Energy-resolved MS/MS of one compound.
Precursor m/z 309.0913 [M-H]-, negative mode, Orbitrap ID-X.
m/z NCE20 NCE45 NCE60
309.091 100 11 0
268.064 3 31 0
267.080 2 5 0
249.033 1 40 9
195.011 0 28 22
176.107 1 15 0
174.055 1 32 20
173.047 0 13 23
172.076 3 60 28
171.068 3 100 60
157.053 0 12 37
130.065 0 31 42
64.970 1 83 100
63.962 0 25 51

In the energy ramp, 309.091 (C14H17N2O4S-) starts as the base peak and 64.970 (HO2S-) ends as it.
{"fragments": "249.033 C11H9N2O3S-; 195.011 C9H7O3S-; 172.076 C11H10NO-; 130.065 C9H8N-; 64.970 HO2S-; 63.962 O2S-", "formula": "C14H18N2O4S", "smiles": "COCCNS(=O)(=O)c1ccc(-c2c(C)noc2C)cc1", "name": "4-(3,5-DIMETHYL-1,2-OXAZOL-4-YL)-N-(2-METHOXYETHYL)BENZENE-1-SULFONAMIDE"}
